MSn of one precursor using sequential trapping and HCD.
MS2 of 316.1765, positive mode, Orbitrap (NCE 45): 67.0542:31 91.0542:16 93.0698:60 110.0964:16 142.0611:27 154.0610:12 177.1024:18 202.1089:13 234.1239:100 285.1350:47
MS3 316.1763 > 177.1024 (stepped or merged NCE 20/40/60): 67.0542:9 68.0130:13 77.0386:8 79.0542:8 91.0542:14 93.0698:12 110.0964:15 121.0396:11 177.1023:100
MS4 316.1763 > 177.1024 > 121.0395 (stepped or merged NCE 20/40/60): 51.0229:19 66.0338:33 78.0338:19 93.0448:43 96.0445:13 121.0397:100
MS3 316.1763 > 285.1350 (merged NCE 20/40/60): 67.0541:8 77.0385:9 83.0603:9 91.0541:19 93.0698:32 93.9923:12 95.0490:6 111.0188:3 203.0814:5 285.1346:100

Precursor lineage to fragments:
C16H22N5O2+ -(CH5N)-> C15H17N4O2+
1. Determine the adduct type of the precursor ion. [M+H]+
2. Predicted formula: C16H21N5O2
3. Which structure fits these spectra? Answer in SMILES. n1(C)c(=O)cc(N2C3CCC2CC(n2cc(C)cn2)C3)[nH]c1=O
